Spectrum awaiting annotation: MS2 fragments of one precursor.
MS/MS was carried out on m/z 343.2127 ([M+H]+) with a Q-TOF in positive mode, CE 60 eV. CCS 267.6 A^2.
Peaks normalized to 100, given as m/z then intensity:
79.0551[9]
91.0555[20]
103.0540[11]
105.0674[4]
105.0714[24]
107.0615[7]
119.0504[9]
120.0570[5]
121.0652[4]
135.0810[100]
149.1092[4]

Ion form [M+H]+; neutral M computed as 343.2127 - 1.0073 = 342.2054.
Within 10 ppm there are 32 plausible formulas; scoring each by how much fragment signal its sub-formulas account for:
C19H26N4O2 -0.4 ppm, 94%
C14H27ClN8 +2.1 ppm, 93%
C16H27FN4O3 -3.8 ppm, 94%
C15H22N10 +7.4 ppm, 93%
Both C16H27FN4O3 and C19H26N4O2 rationalize the MS/MS pattern to the same extent, and the correct formula is C19H26N4O2 (-0.4 ppm, RDBE 9).
Assign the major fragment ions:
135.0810 C9H11O+, loss of C10H16N4O
119.0504 C8H7O+, loss of C11H20N4O
107.0615 C6H7N2+, loss of C13H20N2O2
105.0714 C8H9+, loss of C11H18N4O2
103.0540 C8H7+, loss of C11H20N4O2
91.0555 C7H7+, loss of C12H20N4O2; benzyl/tropylium
79.0551 C6H7+, loss of C13H20N4O2
Likely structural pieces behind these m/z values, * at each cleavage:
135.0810 *Cc1ccc(OC)c(C)c1
119.0504 *c1ccc(OC)c(C)c1
107.0615 *C(*)Cc1cnn(C)c1
105.0714 *Cc1ccc(*)c(C)c1
Name: N-[(4-methoxy-3-methylphenyl)methyl]-3-[(1-methyl-1H-pyrazol-4-yl)methyl]pyrrolidine-1-carboxamide; Formula: C19H26N4O2; SMILES: COc1ccc(CNC(=O)N2CCC(Cc3cnn(C)c3)C2)cc1C
